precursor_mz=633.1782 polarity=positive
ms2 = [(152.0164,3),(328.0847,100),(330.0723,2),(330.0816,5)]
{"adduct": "[2M+Na]+", "neutral_mass": "305.0946", "formula": "C13H15N5O2S", "smiles": "COc1ccc(-n2cnnc2SCC(=O)NC2CC2)cn1", "instrument": "Bruker timsTOF Pro 2", "collision_energy": "stepped 20/40/60 eV", "ccs": "259.6"}
